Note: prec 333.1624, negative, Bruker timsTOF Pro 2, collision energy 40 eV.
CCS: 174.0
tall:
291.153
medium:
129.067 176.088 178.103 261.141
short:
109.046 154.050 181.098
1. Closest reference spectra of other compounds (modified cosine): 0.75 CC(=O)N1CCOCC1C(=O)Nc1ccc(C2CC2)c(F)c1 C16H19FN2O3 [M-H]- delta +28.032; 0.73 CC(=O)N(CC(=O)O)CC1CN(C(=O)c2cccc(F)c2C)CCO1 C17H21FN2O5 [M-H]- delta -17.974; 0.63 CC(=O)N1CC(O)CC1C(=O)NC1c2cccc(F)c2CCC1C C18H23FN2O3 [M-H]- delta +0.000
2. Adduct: [M-H]-
3. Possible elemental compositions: C18H23FN2O3 (+1.2 ppm), C8H24F2N8O2S (-4.3 ppm), C10H22N8O5 (-4.9 ppm); 38 CHNOPSFCl formulas within 10 ppm
4. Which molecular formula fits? C18H23FN2O3
5. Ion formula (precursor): C18H22FN2O3-
6. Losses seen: C2H2O (ketene) to 291.153
7. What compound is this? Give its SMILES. C1(c2ccc(F)cc2)CCCC1NC(=O)C1COCCN1C(C)=O
